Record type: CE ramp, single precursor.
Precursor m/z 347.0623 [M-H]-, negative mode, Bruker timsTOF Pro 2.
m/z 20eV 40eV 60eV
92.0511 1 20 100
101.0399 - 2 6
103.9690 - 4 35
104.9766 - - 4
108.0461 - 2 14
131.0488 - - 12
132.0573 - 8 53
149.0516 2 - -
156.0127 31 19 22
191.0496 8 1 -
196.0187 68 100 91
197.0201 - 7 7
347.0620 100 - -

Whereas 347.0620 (C15H12FN4O3S-) is the most intense fragment under gentle conditions, 92.0511 (C6H6N-) prevails under harsh ones.
FORMULA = C15H13FN4O3S
SMILES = Cc1ccc(S(=O)(=O)Nc2nnc(-c3cc(F)ccc3C)o2)cn1
